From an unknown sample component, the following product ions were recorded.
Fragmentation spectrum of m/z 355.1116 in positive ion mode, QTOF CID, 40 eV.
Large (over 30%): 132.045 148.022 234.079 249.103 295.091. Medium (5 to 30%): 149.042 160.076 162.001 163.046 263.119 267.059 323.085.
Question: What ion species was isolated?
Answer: [M+H]+
Question: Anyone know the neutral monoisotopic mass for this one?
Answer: 354.1038
Question: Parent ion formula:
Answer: C19H19N2O3S+
Question: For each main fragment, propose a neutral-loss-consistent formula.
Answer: 323.085 C18H15N2O2S+; 295.091 C17H15N2OS+; 267.059 C15H11N2OS+; 249.103 C16H13N2O+; 234.079 C15H10N2O+; 162.001 C8H4NOS+
Question: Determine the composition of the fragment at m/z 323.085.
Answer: C18H15N2O2S+
Question: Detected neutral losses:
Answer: CH4O (methanol) to 323.085
Question: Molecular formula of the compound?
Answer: C19H18N2O3S
Question: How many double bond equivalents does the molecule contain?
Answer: 12
Question: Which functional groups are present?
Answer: ester; methoxy; thioether; benzene ring; pyrimidine
Question: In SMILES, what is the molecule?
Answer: c1ccc2nc(SCC(=O)OC)n(-c3cc(C)ccc3C)c(=O)c2c1
